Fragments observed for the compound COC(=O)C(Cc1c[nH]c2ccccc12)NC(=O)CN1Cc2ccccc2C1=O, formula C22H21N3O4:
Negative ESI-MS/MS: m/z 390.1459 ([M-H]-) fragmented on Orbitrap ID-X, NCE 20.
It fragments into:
261.0862 (17) | 229.0600 (100) | 138.0549 (18) | 132.0444 (15) | 44.9976 (7)
